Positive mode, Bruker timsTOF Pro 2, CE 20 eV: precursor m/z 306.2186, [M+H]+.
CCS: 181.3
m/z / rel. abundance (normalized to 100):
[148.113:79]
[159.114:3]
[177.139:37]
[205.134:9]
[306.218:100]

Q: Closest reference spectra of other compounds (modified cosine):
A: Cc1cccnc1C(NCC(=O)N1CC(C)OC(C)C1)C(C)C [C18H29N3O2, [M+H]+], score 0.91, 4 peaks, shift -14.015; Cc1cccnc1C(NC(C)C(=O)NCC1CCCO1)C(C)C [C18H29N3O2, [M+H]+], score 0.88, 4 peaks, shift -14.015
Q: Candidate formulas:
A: C10H27N9S (+1.0 ppm), C16H32ClNO2 (-2.7 ppm), C17H27N3O2 (+3.3 ppm), C14H31N3O2S (-7.8 ppm); 10 CHNOPSFCl formulas within 10 ppm
Q: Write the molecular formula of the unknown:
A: C17H27N3O2
Q: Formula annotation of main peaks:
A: 205.134 C12H17N2O+, 177.139 C11H17N2+, 148.113 C10H14N+
Q: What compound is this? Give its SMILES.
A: Cc1cccnc1C(NCC(=O)NC1CCOCC1)C(C)C
